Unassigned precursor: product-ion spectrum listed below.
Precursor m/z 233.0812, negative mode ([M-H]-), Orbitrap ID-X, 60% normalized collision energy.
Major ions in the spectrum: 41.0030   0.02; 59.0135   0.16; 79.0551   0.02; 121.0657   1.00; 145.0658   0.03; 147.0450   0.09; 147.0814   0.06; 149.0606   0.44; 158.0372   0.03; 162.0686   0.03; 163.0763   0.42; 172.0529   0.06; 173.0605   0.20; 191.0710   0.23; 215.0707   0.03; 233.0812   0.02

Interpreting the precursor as [M-H]- gives M = 233.0812 + 1.0073, i.e. 234.0885 Da.
The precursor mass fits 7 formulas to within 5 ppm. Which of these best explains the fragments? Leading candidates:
C7H15N4O3P +1.3 ppm, 92%
C13H14O4 -3.1 ppm, 100%
C6H11FN6O3 +3.5 ppm, 99%
Rather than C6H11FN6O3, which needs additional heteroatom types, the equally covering C13H14O4 is selected (-3.1 ppm, RDBE 7).
Can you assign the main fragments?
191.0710 C11H11O3-, loss of C2H2O
173.0605 C11H9O2-, loss of C2H4O2
172.0529 C11H8O2-, loss of C2H5O2
163.0763 C10H11O2-, loss of C3H2O2
149.0606 C9H9O2-, loss of C4H4O2
147.0814 C10H11O-, loss of C3H2O3
147.0450 C9H7O2-, loss of C4H6O2
145.0658 C10H9O-, loss of C3H4O3
121.0657 C8H9O-, loss of C5H4O3
Pathway, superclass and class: Polyketides; Naphthalenes; Naphthalenones
Family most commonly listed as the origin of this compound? Streptomycetaceae
It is GTRI-02, C13H14O4; SMILES string c1c(O)c(C(C)=O)c(C)c2c1CC(O)CC2=O.
